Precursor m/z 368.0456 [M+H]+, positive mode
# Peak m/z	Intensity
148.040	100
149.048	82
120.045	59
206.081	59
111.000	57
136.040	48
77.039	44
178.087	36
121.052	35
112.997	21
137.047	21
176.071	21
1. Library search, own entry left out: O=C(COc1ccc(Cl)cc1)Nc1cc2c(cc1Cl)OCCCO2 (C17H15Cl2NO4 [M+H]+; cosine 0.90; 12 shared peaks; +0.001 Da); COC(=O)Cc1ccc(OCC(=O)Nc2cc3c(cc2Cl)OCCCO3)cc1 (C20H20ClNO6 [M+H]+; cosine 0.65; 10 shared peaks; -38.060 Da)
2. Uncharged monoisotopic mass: 367.0378
3. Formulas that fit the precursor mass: C17H15Cl2NO4 (+1.4 ppm), C12H8F2N7O3P (-3.0 ppm), C19H5F4N3O (+3.9 ppm), C18H16Cl2FNS (+5.1 ppm), C16H10ClN7S (-6.5 ppm); 147 CHNOPSFCl formulas within 10 ppm
4. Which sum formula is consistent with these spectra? C17H15Cl2NO4
5. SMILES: O=C(COc1ccccc1Cl)Nc1cc2c(cc1Cl)OCCCO2
6. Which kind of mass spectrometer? Bruker timsTOF Pro 2
7. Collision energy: 60 eV
8. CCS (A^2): 183.1
